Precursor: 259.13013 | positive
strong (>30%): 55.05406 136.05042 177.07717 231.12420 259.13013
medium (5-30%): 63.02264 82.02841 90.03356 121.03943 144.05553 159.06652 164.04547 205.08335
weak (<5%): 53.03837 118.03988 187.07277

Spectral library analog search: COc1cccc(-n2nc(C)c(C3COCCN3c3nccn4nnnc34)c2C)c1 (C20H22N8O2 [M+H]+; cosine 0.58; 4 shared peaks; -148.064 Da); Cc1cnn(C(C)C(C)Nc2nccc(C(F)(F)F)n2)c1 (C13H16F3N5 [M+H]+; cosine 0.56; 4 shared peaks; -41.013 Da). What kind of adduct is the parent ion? [M+H]+. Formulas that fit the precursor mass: C12H14N6O (-0.2 ppm), C8H19FN2O6 (+0.5 ppm), C17H16F2 (+3.3 ppm), C11H18N2O5 (+5.0 ppm); 8 CHNOPSFCl formulas within 5 ppm. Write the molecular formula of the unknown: C12H14N6O. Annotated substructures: amide; pyridine. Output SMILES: CN(C(=O)c1ccc(-c2nn[nH]n2)cn1)C1CCC1. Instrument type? Orbitrap ID-X. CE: merged NCE 15/20/60.
